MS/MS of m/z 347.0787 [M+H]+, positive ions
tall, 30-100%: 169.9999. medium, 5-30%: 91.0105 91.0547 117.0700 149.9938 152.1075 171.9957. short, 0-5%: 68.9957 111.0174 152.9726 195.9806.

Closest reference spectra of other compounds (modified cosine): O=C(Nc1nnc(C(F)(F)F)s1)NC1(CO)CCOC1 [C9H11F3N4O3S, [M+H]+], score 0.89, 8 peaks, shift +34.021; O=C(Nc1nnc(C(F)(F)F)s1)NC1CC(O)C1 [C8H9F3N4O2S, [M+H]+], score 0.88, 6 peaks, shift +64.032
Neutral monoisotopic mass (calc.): 346.0711
Which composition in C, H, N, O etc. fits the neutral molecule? C13H13F3N4O2S
The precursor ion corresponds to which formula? C13H14F3N4O2S+
Identify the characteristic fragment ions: 91.0547 = benzyl/tropylium
Degree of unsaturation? 8
Please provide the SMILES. s1c(NC(=O)NC(CO)Cc2ccccc2)nnc1C(F)(F)F
What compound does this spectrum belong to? 1-[(2S)-1-hydroxy-3-phenylpropan-2-yl]-3-[5-(trifluoromethyl)-1,3,4-thiadiazol-2-yl]urea
Instrument: Bruker timsTOF Pro 2
Collision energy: stepped 20/40/60 eV
Collision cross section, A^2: 173.1
